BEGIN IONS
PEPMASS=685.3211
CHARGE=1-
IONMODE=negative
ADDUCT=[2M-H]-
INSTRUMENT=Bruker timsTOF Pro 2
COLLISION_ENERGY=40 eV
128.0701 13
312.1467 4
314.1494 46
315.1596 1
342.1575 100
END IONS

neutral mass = 343.1644
formula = C17H21N5O3
fragments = 342.1575 C17H20N5O3-; 312.1467 C16H18N5O2-
smiles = C(=O)(O)C1(C)CCN(C(=O)CCCn2nnc(-c3ccccc3)n2)C1
name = 3-methyl-1-[4-(5-phenyl-2H-1,2,3,4-tetrazol-2-yl)butanoyl]pyrrolidine-3-carboxylic acid
